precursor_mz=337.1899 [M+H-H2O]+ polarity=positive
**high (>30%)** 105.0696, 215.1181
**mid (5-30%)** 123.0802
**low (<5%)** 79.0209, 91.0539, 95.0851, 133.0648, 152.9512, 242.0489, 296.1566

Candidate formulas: C16H27ClN6O (-0.8 ppm), C14H23FN8O2 (+1.1 ppm), C13H30N4O5S (-1.4 ppm), C21H26N2O3 (-3.3 ppm), C9H23F5N8O (+4.8 ppm); 22 CHNOPSFCl formulas within 5 ppm. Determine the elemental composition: C21H26N2O3. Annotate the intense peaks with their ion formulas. 215.1181 C13H15N2O+; 123.0802 C8H11O+; 105.0696 C8H9+. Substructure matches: amide, alcohol, benzene ring, pyridine. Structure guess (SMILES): O=C(CC1(O)CCCCC1)Nc1cccn(Cc2ccc(C)cc2)c1=O. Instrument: Orbitrap ID-X. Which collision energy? stepped or merged NCE 20/30/60.
